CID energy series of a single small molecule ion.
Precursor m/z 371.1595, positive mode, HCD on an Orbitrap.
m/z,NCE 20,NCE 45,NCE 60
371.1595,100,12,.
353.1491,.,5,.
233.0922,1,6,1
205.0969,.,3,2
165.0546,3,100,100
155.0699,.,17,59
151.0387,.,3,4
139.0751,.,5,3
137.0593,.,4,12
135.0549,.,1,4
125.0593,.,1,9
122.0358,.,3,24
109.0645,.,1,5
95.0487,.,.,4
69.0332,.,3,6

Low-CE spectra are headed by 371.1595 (C20H23N2O5+); high-CE spectra are headed by 165.0546 (C9H9O3+).
Q: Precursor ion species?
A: [M+H]+
Q: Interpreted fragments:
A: 165.0546 C9H9O3+; 137.0593 C8H9O2+; 122.0358 C7H6O2+
Q: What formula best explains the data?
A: C20H22N2O5
Q: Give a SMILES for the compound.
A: COc1cc(OC)cc(C(=O)Nc2ccc(N3CCCC3=O)c(OC)c2)c1
